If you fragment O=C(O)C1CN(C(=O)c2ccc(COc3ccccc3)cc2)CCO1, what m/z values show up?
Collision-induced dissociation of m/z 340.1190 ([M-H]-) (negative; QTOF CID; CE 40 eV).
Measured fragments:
<5%: 247.086
5-30%: 159.066	177.076	227.072	270.115	340.117
>30%: 93.034	134.036	146.063	159.070	252.102
CCS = 204.6
